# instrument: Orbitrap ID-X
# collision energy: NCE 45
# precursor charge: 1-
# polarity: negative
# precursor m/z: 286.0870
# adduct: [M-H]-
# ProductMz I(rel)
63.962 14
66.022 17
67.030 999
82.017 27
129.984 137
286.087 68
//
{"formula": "C11H17N3O4S", "fragments": "129.984 C3H2N2O2S-, 67.030 C3H3N2-", "smiles": "O=S(=O)(NC1CCOC2(CCOC2)C1)c1cn[nH]c1"}
